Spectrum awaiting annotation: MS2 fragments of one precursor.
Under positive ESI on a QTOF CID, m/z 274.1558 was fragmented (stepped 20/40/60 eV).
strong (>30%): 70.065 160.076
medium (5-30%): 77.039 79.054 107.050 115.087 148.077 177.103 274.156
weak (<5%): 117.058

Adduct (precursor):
[M+H]+
Formula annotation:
C15H19N3O2
Predicted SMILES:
Cc1cccc2oc(CCNC(=O)C3CCCN3)nc12
Which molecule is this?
N-[2-(4-methyl-1,3-benzoxazol-2-yl)ethyl]pyrrolidine-2-carboxamide
